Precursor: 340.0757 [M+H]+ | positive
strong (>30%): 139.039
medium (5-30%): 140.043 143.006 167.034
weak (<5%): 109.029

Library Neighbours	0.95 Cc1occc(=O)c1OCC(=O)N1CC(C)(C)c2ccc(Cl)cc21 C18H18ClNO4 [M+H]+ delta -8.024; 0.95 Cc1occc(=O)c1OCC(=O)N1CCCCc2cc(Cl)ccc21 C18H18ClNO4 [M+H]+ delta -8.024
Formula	C16H15ClFNO4
Fragments	167.034 C8H7O4+, 143.006 C7H5ClF+, 139.039 C7H7O3+
Rdbe	9
Groups	amide, benzene ring, aryl fluoride, aryl chloride
Name	N-[(3-chloro-4-fluorophenyl)methyl]-N-methyl-2-[(2-methyl-4-oxo-4H-pyran-3-yl)oxy]acetamide
Smiles	Cc1occc(=O)c1OCC(=O)N(C)Cc1ccc(F)c(Cl)c1
Instrument	Bruker timsTOF Pro 2
Collision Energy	40 eV
Ccs	174.9
